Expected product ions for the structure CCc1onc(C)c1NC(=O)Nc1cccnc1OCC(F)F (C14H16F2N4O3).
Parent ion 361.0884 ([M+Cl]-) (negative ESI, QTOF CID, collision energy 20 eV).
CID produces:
78.0351:3 C5H4N-
105.0459:3 C6H5N2-
133.0409:12 C7H5N2O-
153.0467:37 C7H6FN2O-
173.0532:100 C7H7F2N2O-
284.0826:3
325.1116:98 C14H15F2N4O3-
